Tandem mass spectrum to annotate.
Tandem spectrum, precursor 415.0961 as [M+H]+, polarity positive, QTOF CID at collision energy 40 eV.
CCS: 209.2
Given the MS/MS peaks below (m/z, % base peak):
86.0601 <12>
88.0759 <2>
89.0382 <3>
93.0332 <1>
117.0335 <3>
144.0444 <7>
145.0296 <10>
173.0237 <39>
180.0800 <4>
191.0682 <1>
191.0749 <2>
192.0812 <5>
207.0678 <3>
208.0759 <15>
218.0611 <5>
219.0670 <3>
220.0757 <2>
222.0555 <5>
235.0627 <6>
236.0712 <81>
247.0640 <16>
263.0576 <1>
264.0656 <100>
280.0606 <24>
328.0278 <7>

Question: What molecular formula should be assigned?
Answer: C20H18N2O6S
Question: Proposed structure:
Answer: O=C(Nc1ccc(S(=O)(=O)N2CCOCC2)cc1)c1cc(=O)c2ccccc2o1
Question: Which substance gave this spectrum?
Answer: N-[4-(morpholine-4-sulfonyl)phenyl]-4-oxo-4H-chromene-2-carboxamide
